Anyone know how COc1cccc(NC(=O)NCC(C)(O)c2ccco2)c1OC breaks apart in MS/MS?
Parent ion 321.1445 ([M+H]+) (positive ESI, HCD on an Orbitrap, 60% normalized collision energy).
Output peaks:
big peaks, > 30 %:
139.062
mid-size peaks, 5–30 %:
79.054,81.033,83.049,94.065,96.080,121.052,122.060,124.039,124.075,154.086
small peaks, ≤ 5 %:
68.049,95.049,109.052
